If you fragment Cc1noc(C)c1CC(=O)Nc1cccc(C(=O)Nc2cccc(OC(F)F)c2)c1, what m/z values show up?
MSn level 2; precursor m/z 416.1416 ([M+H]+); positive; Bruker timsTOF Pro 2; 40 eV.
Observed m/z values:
- intense (>30%): 257.093
- moderate (5-30%): 159.092 / 146.061 / 146.024 / 110.060
- faint (<5%): 229.098 / 214.074 / 211.087 / 188.071 / 187.087 / 160.076 / 136.039 / 120.045 / 118.066 / 106.065 / 92.050
Ion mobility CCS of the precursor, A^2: 195.2
